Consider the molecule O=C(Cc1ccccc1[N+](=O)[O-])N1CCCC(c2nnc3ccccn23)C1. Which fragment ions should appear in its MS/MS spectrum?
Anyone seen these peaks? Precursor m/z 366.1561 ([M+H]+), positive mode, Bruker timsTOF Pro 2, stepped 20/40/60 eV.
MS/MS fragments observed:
78.047 8
136.040 8
146.072 12
174.103 50
203.130 36
229.109 10
366.157 100
CCS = 173.4
